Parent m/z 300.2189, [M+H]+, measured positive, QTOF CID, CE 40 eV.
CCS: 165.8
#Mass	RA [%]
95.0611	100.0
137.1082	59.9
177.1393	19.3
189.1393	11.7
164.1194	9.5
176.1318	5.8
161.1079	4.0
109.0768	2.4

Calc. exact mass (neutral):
299.2110
How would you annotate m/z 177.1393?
C11H17N2+
MolecularFormula:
C17H25N5
Please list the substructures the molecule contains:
tertiary amine, pyrrolidine, imidazole, pyrazole
Structure, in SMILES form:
Cn1nccc1CN1CCCC1c1nc2c(n1C)CCCC2
